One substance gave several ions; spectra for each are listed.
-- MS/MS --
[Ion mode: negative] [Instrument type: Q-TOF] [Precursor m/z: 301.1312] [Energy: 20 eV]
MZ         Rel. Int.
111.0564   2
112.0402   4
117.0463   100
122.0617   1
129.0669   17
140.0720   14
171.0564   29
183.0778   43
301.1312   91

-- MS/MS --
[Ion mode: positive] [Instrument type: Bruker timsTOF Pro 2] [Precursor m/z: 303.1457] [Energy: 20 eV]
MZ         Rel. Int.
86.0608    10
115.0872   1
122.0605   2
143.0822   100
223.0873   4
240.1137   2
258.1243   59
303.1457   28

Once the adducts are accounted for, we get 302.1385 from 301.1312 as [M-H]-, 302.1384 from 303.1457 as [M+H]+.
- Anyone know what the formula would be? C15H18N4O3
- What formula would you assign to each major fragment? from the [M-H]- precursor, 183.0778 C8H11N2O3-; 171.0564 C10H7N2O-; 140.0720 C7H10NO2-; 129.0669 C5H9N2O2-; 117.0463 C7H5N2-
- Annotation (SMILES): N#Cc1ccccc1NC(=O)CCN1CC(O)CC1C(N)=O
- So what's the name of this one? (2S,4R)-1-{2-[(2-cyanophenyl)carbamoyl]ethyl}-4-hydroxypyrrolidine-2-carboxamide
